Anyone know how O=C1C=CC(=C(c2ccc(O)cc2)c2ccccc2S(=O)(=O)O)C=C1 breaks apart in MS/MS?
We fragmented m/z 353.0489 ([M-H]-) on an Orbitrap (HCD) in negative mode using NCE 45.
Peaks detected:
79.9572 80 O3S-
80.9651 29 HO3S-
93.0344 100 C6H5O-
156.9964 6 C6H5O3S-
180.0578 4 C13H8O-
181.0656 5 C13H9O-
184.0527 4
195.0447 43 C13H7O2-
243.0807 3 C18H11O-
245.0965 4 C18H13O-
271.0756 8 C19H11O2-
272.0833 10 C19H12O2-
273.0912 22 C19H13O2-
289.0859 14
325.0525 3 C18H13O4S-
353.0472 63 C19H13O5S-
